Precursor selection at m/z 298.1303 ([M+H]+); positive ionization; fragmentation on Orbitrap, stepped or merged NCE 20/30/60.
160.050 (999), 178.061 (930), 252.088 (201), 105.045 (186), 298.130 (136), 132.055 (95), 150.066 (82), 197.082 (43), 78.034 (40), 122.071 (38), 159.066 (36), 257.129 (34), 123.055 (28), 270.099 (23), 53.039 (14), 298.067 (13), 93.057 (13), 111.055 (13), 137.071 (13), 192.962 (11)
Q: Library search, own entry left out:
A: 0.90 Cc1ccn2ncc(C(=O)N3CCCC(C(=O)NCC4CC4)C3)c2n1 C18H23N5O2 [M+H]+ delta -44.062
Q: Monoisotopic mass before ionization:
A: 297.1226
Q: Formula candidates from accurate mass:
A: C15H15N5O2 (+1.5 ppm), C12H16FN5O3 (-2.3 ppm), C15H23NOS2 (+3.1 ppm); 13 CHNOPSFCl formulas within 5 ppm
Q: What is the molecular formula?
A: C15H15N5O2
Q: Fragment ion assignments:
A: 252.088 C13H10N5O+, 160.050 C8H6N3O+, 132.055 C7H6N3+, 105.045 C6H5N2+, 78.034 C5H4N+
Q: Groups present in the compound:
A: amide, pyridine, pyrazole, pyrimidine
Q: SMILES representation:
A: CCOc1ncccc1NC(=O)c1cnn2ccc(C)nc12
